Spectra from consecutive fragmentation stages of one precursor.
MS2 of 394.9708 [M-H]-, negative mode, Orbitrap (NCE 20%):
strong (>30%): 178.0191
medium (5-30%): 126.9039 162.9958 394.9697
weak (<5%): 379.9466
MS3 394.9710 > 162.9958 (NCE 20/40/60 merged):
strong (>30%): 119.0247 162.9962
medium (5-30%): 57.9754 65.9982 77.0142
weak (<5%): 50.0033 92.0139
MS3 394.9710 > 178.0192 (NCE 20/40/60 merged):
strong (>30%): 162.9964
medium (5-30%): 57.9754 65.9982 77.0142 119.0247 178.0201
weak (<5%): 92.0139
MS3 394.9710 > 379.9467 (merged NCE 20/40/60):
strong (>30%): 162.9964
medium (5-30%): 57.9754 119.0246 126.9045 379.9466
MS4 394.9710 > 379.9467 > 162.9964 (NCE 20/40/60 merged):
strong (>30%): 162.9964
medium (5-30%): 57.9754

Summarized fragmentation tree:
C15H12IN2OS- -(C7H6I)-> C8H6N2OS-
C15H12IN2OS- -(CH3)-> C14H9IN2OS- -(C7H6I)-> C7H3N2OS-
{"formula": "C15H13IN2OS", "smiles": "COc1ccc2nc(SCc3cccc(I)c3)[nH]c2c1", "name": "2-{[(3-IODOPHENYL)METHYL]SULFANYL}-5-METHOXY-1H-1,3-BENZODIAZOLE"}
